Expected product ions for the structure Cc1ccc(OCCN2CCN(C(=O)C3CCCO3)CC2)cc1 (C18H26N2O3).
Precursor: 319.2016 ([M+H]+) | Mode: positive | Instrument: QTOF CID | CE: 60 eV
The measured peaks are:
68.050=7
70.065=13
71.049=100
82.065=4
83.061=13
84.068=13
84.081=23
85.076=36
87.091=2
91.055=33
97.077=8
98.061=16
105.070=8
107.049=2
107.086=9
111.093=4
113.108=18
115.055=11
117.071=4
135.081=7
CCS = 182.8
